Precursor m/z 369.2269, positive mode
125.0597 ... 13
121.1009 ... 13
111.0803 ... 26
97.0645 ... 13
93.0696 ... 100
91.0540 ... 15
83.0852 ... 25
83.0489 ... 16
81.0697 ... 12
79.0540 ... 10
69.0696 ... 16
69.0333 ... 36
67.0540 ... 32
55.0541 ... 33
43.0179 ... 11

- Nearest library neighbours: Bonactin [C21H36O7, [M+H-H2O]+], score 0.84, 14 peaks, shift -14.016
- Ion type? [M+H-H2O]+
- What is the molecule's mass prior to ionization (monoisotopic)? 386.2305
- From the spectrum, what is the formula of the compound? C20H34O7
- Label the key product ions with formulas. 111.0803 C7H11O+; 93.0696 C7H9+; 83.0852 C6H11+; 83.0489 C5H7O+; 69.0696 C5H9+; 69.0333 C4H5O+; 67.0540 C5H7+; 55.0541 C4H7+
- Any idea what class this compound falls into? Organic acids and derivatives > Carboxylic acids and derivatives > Dicarboxylic acids and derivatives
- Compound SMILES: CC(O)CC1CCC(C(C)C(=O)OC(C)CC2CCC(C(C)C(=O)O)O2)O1
- Instrument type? Orbitrap ID-X
- Collision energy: 60% (normalized)
